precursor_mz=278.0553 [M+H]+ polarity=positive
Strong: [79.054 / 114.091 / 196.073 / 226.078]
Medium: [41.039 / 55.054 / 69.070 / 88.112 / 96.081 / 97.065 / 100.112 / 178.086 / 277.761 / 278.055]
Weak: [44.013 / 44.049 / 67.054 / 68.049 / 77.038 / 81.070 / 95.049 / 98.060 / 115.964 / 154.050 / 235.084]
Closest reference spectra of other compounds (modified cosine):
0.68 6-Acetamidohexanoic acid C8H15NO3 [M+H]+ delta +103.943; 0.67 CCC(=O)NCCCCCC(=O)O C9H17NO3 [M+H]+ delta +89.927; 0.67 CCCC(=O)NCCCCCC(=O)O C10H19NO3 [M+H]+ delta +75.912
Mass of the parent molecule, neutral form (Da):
277.0480
MolecularFormula:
C6H17NO7P2
Sum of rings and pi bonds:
0
Structural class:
Organic acids and derivatives > Organic phosphonic acids and derivatives > Bisphosphonates
Proposed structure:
NCCCCCC(O)(P(=O)(O)O)P(=O)(O)O
Assigned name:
Neridronic acid
Instrument:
Orbitrap ID-X, MSn scans merged into one pseudo-MS2
CE:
stepped or merged NCE 20/30/40/60
